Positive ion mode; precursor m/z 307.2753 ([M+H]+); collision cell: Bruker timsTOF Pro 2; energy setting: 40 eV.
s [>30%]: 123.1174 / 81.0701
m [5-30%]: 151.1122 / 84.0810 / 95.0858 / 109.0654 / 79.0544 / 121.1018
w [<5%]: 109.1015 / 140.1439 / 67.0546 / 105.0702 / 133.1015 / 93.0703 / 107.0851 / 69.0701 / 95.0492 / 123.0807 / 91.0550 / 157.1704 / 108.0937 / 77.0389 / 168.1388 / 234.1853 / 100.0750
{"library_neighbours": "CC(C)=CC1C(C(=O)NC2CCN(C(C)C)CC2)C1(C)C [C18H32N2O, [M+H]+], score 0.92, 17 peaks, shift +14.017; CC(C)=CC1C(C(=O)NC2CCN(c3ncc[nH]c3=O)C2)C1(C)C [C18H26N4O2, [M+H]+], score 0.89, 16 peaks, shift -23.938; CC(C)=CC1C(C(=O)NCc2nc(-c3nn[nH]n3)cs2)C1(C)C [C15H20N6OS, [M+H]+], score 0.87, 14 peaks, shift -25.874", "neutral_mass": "306.2671", "candidate_formulas": "C16H35FN2O2 (-0.8 ppm), C19H34N2O (+3.0 ppm), C12H31FN8 (+8.0 ppm)", "formula": "C19H34N2O", "precursor_ion": "C19H35N2O+", "fragments": "151.1122 C10H15O+; 123.1174 C9H15+; 81.0701 C6H9+", "diagnostic_ions": "84.0810 = tetrahydropyridinium (piperidine type)", "groups": "amide, secondary amine, piperidine", "name": "2,2-dimethyl-3-(2-methylprop-1-en-1-yl)-N-(2,2,6,6-tetramethylpiperidin-4-yl)cyclopropane-1-carboxamide", "smiles": "CC1(C)CC(NC(=O)C2C(C=C(C)C)C2(C)C)CC(C)(C)N1"}
